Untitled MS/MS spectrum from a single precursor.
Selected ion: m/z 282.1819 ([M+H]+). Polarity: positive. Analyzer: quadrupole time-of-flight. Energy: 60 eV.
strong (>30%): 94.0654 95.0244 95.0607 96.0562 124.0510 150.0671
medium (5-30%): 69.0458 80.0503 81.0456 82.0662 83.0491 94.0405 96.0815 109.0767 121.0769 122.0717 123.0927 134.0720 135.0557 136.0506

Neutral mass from [M+H]+: 282.1819 - 1.0073 = 281.1746 Da.
Only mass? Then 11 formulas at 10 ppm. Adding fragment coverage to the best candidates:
C14H23N3O3 +2.4 ppm, 100%
C12H20FN7 -6.4 ppm, 70%
C14H23F4N -7.3 ppm, 35%
Anyone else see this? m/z 150.0671 fits C7H8N3O+ from C14H23N3O3 but nothing from C12H20FN7.
Result: C14H23N3O3 explains the most MS/MS signal at +2.4 ppm, RDBE 5.
Assigned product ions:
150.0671 C7H8N3O+, loss of C7H16O2
134.0720 C7H8N3+, loss of C7H16O3
124.0510 C5H6N3O+, loss of C9H18O2
96.0562 C4H6N3+, loss of C10H18O3
95.0607 C5H7N2+, loss of C9H17NO3
95.0244 C4H3N2O+, loss of C10H21NO2
94.0654 C6H8N+, loss of C8H16N2O3
Spectrum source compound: CCOc1cncc(N2CC(COC)OC(C)(C)C2)n1, C14H23N3O3.
Stereochemical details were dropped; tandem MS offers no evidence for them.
